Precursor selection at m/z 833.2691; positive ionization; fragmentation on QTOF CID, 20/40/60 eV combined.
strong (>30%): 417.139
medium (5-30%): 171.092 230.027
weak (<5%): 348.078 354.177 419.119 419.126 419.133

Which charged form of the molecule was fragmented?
[2M+H]+
Exact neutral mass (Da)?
416.1307
Neutral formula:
C23H20N4O2S
Rings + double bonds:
16
Which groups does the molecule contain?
amide; benzene ring; pyrrolidine; thiophene; imidazole
Report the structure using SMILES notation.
O=C(Nc1cccc(C(=O)N2CCCC2c2nc3ccccc3[nH]2)c1)c1cccs1
